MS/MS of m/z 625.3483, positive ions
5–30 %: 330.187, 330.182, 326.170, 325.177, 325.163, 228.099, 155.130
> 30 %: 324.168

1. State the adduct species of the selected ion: [2M+Na]+
2. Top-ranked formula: C17H23N3O2
3. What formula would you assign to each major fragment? 324.168 C17H23N3NaO2+; 228.099 C12H15NNaO2+
4. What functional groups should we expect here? amide, benzene ring, pyrazole
5. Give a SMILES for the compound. CCOc1ccc(NC(=O)CC(C)n2nc(C)cc2C)cc1
6. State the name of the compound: 3-(3,5-dimethyl-1H-pyrazol-1-yl)-N-(4-ethoxyphenyl)butanamide
7. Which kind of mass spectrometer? Bruker timsTOF Pro 2
8. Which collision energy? stepped 20/40/60 eV
9. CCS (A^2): 250.2
